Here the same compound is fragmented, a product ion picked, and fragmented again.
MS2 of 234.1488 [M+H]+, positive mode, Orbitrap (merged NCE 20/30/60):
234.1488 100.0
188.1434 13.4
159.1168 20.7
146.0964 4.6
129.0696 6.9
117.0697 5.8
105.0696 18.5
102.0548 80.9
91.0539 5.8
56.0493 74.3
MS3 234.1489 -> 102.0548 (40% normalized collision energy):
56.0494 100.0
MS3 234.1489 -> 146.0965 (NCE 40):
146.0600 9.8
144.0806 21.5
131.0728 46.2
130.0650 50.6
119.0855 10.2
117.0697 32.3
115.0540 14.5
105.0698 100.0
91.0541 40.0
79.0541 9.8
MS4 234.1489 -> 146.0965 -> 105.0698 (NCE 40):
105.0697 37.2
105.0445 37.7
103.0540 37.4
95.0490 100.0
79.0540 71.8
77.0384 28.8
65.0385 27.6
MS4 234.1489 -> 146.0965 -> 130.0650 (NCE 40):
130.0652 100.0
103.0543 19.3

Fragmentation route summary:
C14H20NO2+ -(C10H12)-> C4H8NO2+
C14H20NO2+ -(C4H8O2)-> C10H12N+ -(C2H3N)-> C8H9+
C14H20NO2+ -(C4H8O2)-> C10H12N+ -(CH4)-> C9H8N+
Assigned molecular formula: C14H19NO2. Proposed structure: Cc1ccccc1C1CC(C)N(CC(=O)O)C1.
